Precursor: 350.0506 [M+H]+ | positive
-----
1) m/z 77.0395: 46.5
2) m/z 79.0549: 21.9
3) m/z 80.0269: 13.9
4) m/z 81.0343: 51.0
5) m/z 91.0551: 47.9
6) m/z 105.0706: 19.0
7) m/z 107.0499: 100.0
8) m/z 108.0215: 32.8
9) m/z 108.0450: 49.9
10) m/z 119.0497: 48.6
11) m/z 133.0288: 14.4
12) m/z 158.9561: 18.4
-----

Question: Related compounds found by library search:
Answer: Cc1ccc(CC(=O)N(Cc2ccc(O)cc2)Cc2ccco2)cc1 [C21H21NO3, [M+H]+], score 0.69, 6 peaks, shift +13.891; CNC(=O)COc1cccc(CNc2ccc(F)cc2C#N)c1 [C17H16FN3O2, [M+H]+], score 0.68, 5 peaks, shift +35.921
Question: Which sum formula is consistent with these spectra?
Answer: C15H16BrN3O2
Question: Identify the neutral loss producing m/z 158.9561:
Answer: C11H13NO2
Question: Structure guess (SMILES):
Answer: O=C(c1ccc(Cn2cc(Br)cn2)o1)N1CCC12CCC2
Question: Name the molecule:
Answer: 1-{5-[(4-bromo-1H-pyrazol-1-yl)methyl]furan-2-carbonyl}-1-azaspiro[3.3]heptane
Question: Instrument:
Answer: Bruker timsTOF Pro 2
Question: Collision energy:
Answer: 60 eV
Question: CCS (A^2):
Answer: 175.5
